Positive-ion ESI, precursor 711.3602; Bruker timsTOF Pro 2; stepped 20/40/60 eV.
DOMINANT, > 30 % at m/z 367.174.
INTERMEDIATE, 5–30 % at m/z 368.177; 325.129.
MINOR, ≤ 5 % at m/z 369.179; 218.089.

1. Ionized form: [2M+Na]+
2. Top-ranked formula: C18H24N4O3
3. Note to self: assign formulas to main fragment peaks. 367.174 C18H24N4NaO3+
4. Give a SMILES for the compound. CC(C)Oc1ncccc1CNC(=O)c1n[nH]c2c1CC(C)OC2C
